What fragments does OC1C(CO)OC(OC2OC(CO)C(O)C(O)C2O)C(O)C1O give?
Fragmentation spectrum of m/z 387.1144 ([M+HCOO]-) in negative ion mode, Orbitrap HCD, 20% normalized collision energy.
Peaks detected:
44.998	34	CHO2-
89.024	51	C3H5O3-
119.035	45	C4H7O4-
161.046	26	C6H9O5-
179.056	155	C6H11O6-
341.107	999	C12H21O11-
387.113	33
